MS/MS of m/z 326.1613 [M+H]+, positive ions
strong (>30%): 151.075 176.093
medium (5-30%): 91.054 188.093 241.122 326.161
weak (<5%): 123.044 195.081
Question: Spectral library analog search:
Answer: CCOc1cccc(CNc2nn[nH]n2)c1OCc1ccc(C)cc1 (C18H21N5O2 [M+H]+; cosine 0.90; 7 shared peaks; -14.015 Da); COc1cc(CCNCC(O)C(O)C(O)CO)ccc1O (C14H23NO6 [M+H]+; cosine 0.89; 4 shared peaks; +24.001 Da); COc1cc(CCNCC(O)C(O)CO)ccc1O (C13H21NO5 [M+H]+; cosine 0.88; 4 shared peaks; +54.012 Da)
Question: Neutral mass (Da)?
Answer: 325.1539
Question: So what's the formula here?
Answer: C17H19N5O2
Question: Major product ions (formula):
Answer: 241.122 C16H17O2+, 188.093 C9H10N5+, 176.093 C8H10N5+, 151.075 C9H11O2+, 91.054 C7H7+
Question: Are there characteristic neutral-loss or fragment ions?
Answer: 91.054 = benzyl/tropylium
Question: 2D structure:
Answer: CCOc1cccc(CNc2nn[nH]n2)c1OCc1ccccc1
Question: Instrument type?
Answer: Orbitrap ID-X
Question: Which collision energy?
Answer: NCE 15%
